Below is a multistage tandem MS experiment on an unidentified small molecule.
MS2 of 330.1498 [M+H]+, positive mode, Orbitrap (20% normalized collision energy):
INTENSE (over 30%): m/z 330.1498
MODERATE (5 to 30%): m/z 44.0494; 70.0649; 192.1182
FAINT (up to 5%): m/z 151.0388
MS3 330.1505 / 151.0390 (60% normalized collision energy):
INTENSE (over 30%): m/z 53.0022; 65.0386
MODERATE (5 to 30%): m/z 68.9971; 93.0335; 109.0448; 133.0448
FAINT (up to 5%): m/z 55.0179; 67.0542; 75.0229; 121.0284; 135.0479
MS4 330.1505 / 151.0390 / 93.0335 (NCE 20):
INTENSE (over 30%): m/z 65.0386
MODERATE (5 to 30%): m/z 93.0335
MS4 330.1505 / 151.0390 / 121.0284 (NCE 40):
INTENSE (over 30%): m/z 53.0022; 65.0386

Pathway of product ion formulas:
C19H21FNO3+, minus C11H14FN gives C8H7O3+, minus C2H2O2 gives C6H5O+
C19H21FNO3+, minus C11H14FN gives C8H7O3+, minus CH2O gives C7H5O2+
{"formula": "C19H20FNO3", "class": "Piperidines / Phenylpiperidines", "smiles": "Fc1ccc(C2CCNCC2COc2ccc3c(c2)OCO3)cc1", "name": "paroxetine"}
